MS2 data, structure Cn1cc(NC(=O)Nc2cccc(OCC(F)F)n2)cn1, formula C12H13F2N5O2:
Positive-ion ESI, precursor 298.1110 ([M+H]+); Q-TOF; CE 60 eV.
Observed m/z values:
Short [up to 5%]: m/z 79.029 [C4H3N2+], 83.036, 175.067
Medium [5 to 30%]: m/z 66.034 [C4H4N+], 96.056 [C4H6N3+], 97.040, 107.024 [C5H3N2O+], 109.027
Tall [over 30%]: m/z 69.045 [C3H5N2+], 81.045 [C4H5N2+], 82.053 [C4H6N2+], 93.045 [C5H5N2+], 110.048, 124.051 [C5H6N3O+]
Ion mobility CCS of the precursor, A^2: 163.3
